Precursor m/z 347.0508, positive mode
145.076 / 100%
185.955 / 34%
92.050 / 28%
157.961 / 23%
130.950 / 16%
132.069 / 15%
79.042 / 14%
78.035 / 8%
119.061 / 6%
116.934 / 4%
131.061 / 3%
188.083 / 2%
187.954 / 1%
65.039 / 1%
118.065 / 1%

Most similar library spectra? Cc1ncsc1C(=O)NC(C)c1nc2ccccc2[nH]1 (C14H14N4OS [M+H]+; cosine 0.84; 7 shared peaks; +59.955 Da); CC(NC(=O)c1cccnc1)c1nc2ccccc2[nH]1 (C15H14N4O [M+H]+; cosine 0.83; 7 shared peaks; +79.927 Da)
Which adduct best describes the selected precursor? [M+H]+
Calculate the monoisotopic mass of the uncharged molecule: 346.0429
What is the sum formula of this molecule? C15H15BrN4O
Formula, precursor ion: C15H16BrN4O+
What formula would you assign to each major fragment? 185.955 C6H5BrNO+, 157.961 C5H5BrN+, 145.076 C9H9N2+, 132.069 C8H8N2+, 92.050 C6H6N+
What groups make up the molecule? amide, benzene ring, imidazole, aryl bromide
Inferred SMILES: c1c(Br)cc(C(=O)NCCc2nc3ccccc3[nH]2)n1C
Instrument: Bruker timsTOF Pro 2
CE: 60 eV
Collision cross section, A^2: 176.2
